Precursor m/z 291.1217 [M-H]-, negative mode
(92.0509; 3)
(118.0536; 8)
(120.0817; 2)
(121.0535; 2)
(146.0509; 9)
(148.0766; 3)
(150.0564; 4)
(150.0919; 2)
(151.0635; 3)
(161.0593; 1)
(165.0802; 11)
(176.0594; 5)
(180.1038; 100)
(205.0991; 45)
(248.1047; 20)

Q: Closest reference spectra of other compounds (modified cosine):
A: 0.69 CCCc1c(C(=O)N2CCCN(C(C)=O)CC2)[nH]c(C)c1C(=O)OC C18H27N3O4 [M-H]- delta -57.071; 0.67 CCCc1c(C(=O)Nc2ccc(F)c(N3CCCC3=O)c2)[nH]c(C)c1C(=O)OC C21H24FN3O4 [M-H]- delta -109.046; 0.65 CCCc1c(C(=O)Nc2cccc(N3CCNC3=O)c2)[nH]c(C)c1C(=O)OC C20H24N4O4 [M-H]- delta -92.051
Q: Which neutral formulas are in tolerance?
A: C14H19F3O3 (+1.2 ppm), C20H20S (+1.4 ppm), C12H16N6O3 (+2.0 ppm), C12H19ClF2N4 (+8.0 ppm); 27 CHNOPSFCl formulas within 10 ppm
Q: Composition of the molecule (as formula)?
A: C12H16N6O3
Q: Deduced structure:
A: CCCc1c(C(=O)Nc2nnn[nH]2)[nH]c(C)c1C(=O)OC
Q: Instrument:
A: Bruker timsTOF Pro 2
Q: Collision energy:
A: 40 eV
Q: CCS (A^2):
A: 250.6
